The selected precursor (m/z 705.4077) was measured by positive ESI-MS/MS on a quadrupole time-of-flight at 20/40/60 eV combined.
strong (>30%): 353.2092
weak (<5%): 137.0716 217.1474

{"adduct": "[2M+H]+", "formula": "C19H24N6O", "smiles": "C1C(C2CC2)C(c2nc(C3CC3)n[nH]2)CN1C(=O)c1cc(C)nnc1C", "name": "4-[(3R,4R)-3-cyclopropyl-4-(3-cyclopropyl-1H-1,2,4-triazol-5-yl)pyrrolidine-1-carbonyl]-3,6-dimethylpyridazine"}
